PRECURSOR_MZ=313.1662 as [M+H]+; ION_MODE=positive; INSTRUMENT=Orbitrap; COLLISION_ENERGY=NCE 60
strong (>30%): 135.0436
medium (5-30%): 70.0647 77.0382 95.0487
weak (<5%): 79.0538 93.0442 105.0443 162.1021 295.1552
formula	C17H20N4O2
smiles	COc1ccccc1C(=O)NCc1nccc(N2CCCC2)n1
